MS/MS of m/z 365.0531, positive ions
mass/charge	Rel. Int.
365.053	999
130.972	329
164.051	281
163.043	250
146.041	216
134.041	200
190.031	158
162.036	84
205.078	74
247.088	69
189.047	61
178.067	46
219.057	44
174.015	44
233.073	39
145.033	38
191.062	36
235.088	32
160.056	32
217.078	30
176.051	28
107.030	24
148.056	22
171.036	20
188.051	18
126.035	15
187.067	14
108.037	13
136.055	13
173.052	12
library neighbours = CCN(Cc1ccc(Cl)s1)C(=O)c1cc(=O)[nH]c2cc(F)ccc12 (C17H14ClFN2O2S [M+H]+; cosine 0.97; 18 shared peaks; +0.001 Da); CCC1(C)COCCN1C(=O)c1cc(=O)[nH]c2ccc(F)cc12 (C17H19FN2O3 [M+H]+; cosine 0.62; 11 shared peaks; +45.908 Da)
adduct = [M+H]+
candidate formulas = C17H14ClFN2O2S (+2.7 ppm), C11H16ClF3N2O4S (-3.6 ppm), C14H12N4O6S (-5.3 ppm); 159 CHNOPSFCl formulas within 10 ppm
formula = C17H14ClFN2O2S
groups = amide, benzene ring, pyridine, thiophene, aryl fluoride, aryl chloride
smiles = CCN(Cc1ccc(Cl)s1)C(=O)c1cc(=O)[nH]c2ccc(F)cc12
instrument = Bruker timsTOF Pro 2
collision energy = stepped 20/40/60 eV
ccs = 179.6
